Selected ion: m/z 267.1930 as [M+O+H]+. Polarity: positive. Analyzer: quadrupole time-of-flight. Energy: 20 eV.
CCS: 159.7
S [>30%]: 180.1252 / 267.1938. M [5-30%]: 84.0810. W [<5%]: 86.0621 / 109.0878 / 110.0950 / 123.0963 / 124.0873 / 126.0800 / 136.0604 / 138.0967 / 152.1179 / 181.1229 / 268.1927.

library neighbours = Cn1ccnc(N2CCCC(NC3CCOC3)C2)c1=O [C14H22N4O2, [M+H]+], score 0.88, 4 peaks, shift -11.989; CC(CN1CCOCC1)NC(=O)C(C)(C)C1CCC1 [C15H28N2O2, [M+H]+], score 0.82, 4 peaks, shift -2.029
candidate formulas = C12H22N6 (+0.9 ppm), C11H26N2O4 (+6.2 ppm), C11H27ClN4 (-6.5 ppm); 6 CHNOPSFCl formulas within 10 ppm
formula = C12H22N6
precursor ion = C12H23N6O+
diagnostic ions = 84.0810 = tetrahydropyridinium (piperidine type)
smiles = Cn1nnc(CN2CCC(N3CCCC3)CC2)n1
